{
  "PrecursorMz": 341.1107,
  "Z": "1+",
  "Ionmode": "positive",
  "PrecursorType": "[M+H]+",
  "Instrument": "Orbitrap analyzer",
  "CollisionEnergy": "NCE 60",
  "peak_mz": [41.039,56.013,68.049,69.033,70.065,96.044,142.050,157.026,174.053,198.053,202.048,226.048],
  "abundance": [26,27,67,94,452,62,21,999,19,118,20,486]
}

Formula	C16H15F3N2O3
Smiles	C1C(C(=O)O)CCN1C(=O)c1cc2cc(C(F)(F)F)ccc2n1C
